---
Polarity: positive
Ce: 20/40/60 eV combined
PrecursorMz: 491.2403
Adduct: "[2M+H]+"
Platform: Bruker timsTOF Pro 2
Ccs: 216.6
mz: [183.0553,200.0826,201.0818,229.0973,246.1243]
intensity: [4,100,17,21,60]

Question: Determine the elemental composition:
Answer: C13H15N3O2
Question: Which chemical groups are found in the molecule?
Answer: ester, primary amine, benzene ring, pyrazole
Question: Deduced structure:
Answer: C(C)OC(=O)c1ccn(-c2cccc(CN)c2)n1
